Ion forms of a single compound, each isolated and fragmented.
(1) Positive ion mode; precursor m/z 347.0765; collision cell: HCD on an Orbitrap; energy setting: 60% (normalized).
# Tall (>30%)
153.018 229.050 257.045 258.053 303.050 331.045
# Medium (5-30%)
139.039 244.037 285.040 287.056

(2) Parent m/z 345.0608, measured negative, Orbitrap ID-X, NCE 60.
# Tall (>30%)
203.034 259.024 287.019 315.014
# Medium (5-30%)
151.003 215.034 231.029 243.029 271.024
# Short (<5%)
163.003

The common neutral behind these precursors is 346.0692 from 347.0765 as [M+H]+, 346.0681 from 345.0608 as [M-H]-.
1. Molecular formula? C17H14O8
2. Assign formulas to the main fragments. from the [M-H]- precursor, 315.014 C15H7O8-; 287.019 C14H7O7-; 271.024 C14H7O6-; 163.003 C8H3O4-; 151.003 C7H3O4-
3. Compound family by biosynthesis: Shikimates and Phenylpropanoids / Flavonoids
4. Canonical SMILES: c12cc(O)cc(O)c1c(=O)c(O)c(-c1cc(OC)c(O)c(OC)c1)o2
5. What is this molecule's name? Syringetin
6. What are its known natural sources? Pinus halepensis, Pinus brutia
